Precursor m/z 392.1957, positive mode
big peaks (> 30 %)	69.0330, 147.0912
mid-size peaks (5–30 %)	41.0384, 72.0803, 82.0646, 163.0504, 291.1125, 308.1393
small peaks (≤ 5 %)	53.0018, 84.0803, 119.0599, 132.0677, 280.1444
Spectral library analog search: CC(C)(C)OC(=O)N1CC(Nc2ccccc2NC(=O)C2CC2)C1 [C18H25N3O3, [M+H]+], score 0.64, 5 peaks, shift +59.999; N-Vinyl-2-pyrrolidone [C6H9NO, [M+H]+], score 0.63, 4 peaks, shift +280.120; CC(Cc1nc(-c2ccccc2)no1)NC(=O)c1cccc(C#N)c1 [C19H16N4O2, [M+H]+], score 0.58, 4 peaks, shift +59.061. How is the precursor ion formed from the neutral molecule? [M+H]+. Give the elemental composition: C23H25N3O3. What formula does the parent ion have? C23H26N3O3+. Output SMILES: CCC1=Nc2ccccc2N=C(NC(=O)C2CC2)C1c1ccc(OC)c(OC)c1. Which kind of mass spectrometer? Orbitrap ID-X. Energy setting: NCE 60.
